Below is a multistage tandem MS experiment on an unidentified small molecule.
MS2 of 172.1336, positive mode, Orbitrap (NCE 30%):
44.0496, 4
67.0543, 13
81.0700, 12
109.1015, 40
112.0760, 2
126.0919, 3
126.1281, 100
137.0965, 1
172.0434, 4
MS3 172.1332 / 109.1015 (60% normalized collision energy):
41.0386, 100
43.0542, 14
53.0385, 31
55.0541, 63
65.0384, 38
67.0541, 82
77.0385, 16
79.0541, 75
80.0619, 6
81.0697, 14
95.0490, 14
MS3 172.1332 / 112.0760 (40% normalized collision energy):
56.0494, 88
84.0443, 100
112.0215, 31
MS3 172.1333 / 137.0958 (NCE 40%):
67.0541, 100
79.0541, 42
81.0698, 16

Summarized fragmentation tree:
C9H18NO2+, minus CH5NO2 gives C8H13+
C9H18NO2+, minus C3H8O gives C6H10NO+
C9H18NO2+, minus H5NO gives C9H13O+
1. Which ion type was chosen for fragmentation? [M+H]+
2. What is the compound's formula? C9H17NO2
3. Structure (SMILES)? CC(N)(C(=O)O)C1CCCCC1
4. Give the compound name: 2-amino-2-cyclohexylpropanoic acid
